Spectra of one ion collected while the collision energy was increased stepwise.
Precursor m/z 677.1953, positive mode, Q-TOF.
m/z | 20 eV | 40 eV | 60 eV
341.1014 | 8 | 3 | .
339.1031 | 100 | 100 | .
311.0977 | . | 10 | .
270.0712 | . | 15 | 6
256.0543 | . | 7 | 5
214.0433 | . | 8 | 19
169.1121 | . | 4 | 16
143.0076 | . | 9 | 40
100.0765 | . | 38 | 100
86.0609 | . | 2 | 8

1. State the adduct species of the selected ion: [2M+H]+
2. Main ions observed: 214.0433 C10H10ClFNO+; 100.0765 C5H10NO+
3. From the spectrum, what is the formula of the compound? C15H16ClFN4O2
4. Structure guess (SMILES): O=C(Cc1c(F)cccc1Cl)N1CCOC(Cn2ccnn2)C1
